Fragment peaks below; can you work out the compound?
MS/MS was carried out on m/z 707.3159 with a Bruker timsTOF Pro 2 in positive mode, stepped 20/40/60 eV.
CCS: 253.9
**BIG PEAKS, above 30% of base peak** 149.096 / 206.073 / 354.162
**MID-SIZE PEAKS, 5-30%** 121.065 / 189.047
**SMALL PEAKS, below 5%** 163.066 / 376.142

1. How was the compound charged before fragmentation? [2M+H]+
2. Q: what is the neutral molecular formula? C20H20FN3O2
3. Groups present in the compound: amide, benzene ring, pyrazole, aryl fluoride
4. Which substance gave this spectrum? N-[1-(3-ethoxyphenyl)ethyl]-3-(2-fluorophenyl)-1H-pyrazole-4-carboxamide
5. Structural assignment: CCOc1cccc(C(C)NC(=O)c2c[nH]nc2-c2ccccc2F)c1
